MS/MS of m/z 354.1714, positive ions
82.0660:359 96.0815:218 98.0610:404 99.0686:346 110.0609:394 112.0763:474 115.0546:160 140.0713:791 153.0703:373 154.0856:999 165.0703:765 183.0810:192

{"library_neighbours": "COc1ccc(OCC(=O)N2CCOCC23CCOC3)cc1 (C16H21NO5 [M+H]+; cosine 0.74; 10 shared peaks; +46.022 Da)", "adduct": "[M+H]+", "formula": "C21H23NO4", "smiles": "O=C(COc1ccccc1-c1ccccc1)N1CCOCC12CCOC2", "instrument": "Bruker timsTOF Pro 2", "collision_energy": "60 eV"}
